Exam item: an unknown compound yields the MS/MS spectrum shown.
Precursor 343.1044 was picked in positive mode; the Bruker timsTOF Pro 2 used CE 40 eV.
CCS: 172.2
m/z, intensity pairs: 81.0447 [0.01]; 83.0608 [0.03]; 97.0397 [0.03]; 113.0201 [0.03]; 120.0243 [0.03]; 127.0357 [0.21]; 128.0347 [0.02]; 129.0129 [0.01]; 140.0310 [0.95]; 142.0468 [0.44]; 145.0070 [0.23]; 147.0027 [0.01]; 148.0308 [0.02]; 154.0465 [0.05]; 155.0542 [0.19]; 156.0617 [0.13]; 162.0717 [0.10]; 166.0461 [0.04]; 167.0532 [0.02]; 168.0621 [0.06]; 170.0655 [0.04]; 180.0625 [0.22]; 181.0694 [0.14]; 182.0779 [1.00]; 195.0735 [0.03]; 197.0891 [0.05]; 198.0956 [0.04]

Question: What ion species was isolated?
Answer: [M+H]+
Question: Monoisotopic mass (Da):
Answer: 342.0962
Question: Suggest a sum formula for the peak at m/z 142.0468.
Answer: C7H6F2N+
Question: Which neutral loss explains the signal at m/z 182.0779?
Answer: C4H7N3O2S
Question: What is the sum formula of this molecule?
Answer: C14H16F2N4O2S
Question: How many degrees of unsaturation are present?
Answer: 8
Question: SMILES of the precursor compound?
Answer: Cn1cc(S(=O)(=O)NC2CCN(c3ccc(F)cc3F)C2)cn1
